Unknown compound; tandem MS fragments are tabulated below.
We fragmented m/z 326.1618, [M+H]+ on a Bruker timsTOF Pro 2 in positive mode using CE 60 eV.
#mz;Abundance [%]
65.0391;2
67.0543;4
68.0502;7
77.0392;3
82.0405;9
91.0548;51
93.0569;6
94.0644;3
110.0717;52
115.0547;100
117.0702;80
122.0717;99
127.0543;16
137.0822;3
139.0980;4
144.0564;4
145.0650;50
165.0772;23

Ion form [M+H]+; neutral M computed as 326.1618 - 1.0073 = 325.1545.
Formula: C17H19N5O2, +2.0 ppm, RDBE 11 (one of 31 candidates at 10 ppm).
Annotated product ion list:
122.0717 C6H8N3+, loss of C11H12N2O2
117.0702 C9H9+, loss of C8H11N5O2
115.0547 C9H7+, loss of C8H13N5O2
110.0717 C5H8N3+, loss of C12H12N2O2
91.0548 C7H7+, loss of C10H13N5O2
Record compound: 1-[1-(1-benzofuran-2-yl)ethyl]-3-({5H,6H,7H-pyrrolo[2,1-c][1,2,4]triazol-3-yl}methyl)urea [C17H19N5O2] CC(NC(=O)NCc1nnc2n1CCC2)c1cc2ccccc2o1
